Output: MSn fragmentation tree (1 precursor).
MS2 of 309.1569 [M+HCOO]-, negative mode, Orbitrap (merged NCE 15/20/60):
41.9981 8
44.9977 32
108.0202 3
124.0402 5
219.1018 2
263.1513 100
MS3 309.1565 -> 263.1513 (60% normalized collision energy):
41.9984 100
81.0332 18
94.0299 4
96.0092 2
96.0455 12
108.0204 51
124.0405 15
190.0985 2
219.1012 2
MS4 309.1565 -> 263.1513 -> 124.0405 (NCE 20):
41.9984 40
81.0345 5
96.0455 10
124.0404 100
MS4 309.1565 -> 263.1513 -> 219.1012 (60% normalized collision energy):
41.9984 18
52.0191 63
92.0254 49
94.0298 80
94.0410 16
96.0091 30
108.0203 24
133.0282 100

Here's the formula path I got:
C14H21N4O4- -(CH2O2)-> C13H19N4O2- -(C7H13N3)-> C6H6NO2-
C14H21N4O4- -(CH2O2)-> C13H19N4O2- -(C2H6N)-> C11H13N3O2-
1. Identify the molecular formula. C13H20N4O2
2. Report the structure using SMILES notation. CC(C)Cn1cc(NC(=O)C2CCNC(=O)C2)cn1
